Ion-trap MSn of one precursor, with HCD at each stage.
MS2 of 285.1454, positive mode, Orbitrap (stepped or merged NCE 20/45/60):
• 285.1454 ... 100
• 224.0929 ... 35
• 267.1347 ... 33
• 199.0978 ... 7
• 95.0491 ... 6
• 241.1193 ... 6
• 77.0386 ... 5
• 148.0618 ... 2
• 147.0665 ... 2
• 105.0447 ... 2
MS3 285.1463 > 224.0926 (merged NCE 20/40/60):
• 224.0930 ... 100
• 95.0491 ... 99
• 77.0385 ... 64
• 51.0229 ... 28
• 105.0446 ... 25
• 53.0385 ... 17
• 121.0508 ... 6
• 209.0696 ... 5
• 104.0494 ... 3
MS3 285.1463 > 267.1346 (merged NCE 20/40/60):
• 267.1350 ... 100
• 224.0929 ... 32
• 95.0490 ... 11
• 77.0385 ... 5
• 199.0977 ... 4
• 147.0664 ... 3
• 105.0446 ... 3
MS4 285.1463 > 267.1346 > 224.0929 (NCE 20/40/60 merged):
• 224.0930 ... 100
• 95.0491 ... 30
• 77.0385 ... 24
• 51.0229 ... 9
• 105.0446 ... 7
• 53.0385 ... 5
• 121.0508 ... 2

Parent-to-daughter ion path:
C14H17N6O+ -(C2H7NO)-> C12H10N5+
C14H17N6O+ -(H2O)-> C14H15N6+ -(C2H5N)-> C12H10N5+
- What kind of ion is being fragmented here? [M+H]+
- Molecular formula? C14H16N6O
- Molecular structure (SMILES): Cn1ncc2c(Nc3ccccc3)nc(NCCO)nc21
